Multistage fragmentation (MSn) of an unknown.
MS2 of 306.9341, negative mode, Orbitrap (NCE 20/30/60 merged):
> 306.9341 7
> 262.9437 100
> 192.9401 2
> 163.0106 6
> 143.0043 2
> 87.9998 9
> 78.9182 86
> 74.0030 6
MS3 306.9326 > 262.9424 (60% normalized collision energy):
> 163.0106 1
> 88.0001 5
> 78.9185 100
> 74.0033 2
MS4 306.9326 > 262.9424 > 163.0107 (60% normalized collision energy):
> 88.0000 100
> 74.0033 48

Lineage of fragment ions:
C9H3BrF3N2O2- -(CO2)-> C8H3BrF3N2- -(BrFH2)-> C8HF2N2-
Question: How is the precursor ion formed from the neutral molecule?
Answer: [M-H]-
Question: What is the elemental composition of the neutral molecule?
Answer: C9H4BrF3N2O2
Question: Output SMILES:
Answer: O=C(O)c1cn2cc(Br)cc(C(F)(F)F)c2n1
